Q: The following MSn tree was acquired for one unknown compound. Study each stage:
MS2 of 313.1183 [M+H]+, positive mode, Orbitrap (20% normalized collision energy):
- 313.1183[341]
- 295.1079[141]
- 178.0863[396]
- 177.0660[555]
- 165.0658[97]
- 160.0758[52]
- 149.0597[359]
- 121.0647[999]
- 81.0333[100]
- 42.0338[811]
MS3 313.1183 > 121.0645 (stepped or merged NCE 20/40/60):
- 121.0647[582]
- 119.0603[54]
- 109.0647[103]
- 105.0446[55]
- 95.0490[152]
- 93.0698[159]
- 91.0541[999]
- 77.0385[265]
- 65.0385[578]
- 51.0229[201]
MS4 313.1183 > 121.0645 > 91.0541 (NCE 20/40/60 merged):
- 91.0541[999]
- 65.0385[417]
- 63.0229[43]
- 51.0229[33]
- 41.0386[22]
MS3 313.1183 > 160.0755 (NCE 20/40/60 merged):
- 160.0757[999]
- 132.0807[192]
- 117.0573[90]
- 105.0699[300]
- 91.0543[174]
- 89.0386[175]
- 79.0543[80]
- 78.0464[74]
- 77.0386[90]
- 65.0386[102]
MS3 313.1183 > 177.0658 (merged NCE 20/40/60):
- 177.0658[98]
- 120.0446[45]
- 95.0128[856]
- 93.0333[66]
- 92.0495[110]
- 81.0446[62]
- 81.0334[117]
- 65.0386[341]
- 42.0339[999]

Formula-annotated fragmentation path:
C17H17N2O4+ -(C9H8N2O3)-> C8H9O+ -(CH2O)-> C7H7+
C17H17N2O4+ -(C7H7NO3)-> C10H10NO+
C17H17N2O4+ -(C8H8O2)-> C9H9N2O2+
{"formula": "C17H16N2O4", "smiles": "Cc1ccccc1OCC(=O)NCc1cc(-c2ccco2)on1"}
